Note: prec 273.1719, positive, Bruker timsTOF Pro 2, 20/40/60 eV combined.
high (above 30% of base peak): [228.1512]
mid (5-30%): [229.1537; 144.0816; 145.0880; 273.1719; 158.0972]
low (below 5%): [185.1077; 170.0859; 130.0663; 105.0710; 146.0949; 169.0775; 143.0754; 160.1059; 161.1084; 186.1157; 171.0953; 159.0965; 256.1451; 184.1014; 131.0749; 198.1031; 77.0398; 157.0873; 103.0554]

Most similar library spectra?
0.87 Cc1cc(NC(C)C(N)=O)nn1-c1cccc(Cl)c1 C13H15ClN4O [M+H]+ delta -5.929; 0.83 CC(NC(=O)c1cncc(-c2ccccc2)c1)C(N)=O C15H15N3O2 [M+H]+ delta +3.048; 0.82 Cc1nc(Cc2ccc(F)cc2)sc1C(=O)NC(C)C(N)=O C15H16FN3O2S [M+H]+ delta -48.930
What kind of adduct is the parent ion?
[M+H]+
MolecularFormula:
C15H20N4O
What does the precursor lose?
CH3NO (formamide (or NH3 + CO)) to 228.1512
SMILES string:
Cc1cc(C)cc(-n2nc(NC(C)C(N)=O)cc2C)c1
Title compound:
2-{[1-(3,5-dimethylphenyl)-5-methyl-1H-pyrazol-3-yl]amino}propanamide
